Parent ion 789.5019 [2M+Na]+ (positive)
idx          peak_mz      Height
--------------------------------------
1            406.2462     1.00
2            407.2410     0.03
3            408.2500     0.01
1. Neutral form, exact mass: 383.2573
2. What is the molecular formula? C23H33N3O2
3. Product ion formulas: 406.2462 C23H33N3NaO2+
4. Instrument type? Bruker timsTOF Pro 2
5. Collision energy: 20 eV
6. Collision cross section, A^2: 279.2
